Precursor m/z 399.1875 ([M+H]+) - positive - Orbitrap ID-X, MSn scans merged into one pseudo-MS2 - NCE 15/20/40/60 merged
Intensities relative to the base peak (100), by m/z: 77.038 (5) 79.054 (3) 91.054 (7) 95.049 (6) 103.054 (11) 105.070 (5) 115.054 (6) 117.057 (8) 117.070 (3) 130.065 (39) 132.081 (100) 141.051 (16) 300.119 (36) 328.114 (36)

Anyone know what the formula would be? C23H24F2N2O2. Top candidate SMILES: O=C(C1Cc2ccccc2CN1C(=O)Cc1ccc(C(F)F)cc1)N1CCCC1.
